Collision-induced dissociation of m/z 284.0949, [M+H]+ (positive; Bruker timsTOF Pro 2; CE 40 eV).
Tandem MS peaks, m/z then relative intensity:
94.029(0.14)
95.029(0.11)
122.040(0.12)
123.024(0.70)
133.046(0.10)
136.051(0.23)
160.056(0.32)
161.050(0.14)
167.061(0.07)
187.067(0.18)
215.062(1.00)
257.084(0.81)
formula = C14H10FN5O
smiles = c1(C(=O)Nc2ccc(-n3cncn3)nc2)ccc(F)cc1
